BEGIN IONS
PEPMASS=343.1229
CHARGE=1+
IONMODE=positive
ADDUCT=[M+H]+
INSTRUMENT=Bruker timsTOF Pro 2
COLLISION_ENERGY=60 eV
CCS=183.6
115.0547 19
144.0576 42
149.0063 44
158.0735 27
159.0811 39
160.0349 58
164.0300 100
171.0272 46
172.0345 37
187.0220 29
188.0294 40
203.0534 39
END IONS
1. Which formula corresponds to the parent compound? C17H18N4O2S
2. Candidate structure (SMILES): c1cc(OC)ccc1-c1csc(CNC(=O)C(C)n2cncn2)c1
